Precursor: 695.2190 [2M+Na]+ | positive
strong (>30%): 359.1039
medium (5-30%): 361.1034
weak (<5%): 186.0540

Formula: C16H20N2O4S
Fragments: 359.1039 C16H20N2NaO4S+
Rdbe: 8
Instrument: Bruker timsTOF Pro 2
Collision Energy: 20/40/60 eV combined
Ccs: 253.4
